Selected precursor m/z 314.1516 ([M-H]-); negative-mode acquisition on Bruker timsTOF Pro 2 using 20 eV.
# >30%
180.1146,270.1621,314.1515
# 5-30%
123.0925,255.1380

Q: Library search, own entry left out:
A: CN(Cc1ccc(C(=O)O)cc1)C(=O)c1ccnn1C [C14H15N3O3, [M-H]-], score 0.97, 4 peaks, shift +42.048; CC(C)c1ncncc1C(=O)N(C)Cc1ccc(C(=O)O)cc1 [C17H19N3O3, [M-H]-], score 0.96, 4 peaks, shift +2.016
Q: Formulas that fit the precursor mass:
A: C17H21N3O3 (+1.9 ppm), C8H26N7O2PS (-5.6 ppm), C10H18FN9O2 (+6.8 ppm), C17H21F4N (-6.8 ppm), C12H27F2N3S2 (-8.2 ppm); 34 CHNOPSFCl formulas within 10 ppm
Q: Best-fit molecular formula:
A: C17H21N3O3
Q: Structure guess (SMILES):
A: CC(C)c1cc(C(=O)N(C)Cc2ccc(C(=O)O)cc2)n(C)n1
